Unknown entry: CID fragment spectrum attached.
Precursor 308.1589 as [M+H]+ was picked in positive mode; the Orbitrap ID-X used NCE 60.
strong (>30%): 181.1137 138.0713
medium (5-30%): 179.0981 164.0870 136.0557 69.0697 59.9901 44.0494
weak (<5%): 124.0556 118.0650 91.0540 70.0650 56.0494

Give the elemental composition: C16H22FN3S. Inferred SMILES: Fc1ccc(N2CCN(C(=S)NC3CCCC3)CC2)cc1. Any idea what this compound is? N-cyclopentyl-4-(4-fluorophenyl)piperazine-1-carbothioamide.
